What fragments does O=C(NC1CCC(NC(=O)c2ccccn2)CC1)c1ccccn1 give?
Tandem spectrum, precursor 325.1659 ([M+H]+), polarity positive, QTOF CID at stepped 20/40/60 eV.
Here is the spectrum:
78.0345:48 79.0550:6 81.0707:15 105.0454:6 106.0297:37 123.0561:52 185.1086:3 203.1188:60 307.1563:10 325.1667:100
CCS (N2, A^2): 177.2
